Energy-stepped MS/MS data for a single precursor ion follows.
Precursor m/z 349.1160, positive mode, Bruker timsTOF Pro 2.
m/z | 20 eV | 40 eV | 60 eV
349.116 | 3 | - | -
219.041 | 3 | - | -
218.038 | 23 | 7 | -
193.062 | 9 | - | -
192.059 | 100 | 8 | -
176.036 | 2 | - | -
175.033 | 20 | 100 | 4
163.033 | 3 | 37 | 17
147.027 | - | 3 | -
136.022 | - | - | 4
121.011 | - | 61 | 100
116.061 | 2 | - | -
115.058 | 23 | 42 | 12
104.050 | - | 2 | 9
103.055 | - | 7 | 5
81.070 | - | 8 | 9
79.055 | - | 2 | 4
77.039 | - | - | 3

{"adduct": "[M+H]+", "formula": "C16H20N4OS2", "smiles": "CC1(CNC(=O)NCc2nnc(-c3ccccc3)s2)CCCS1"}
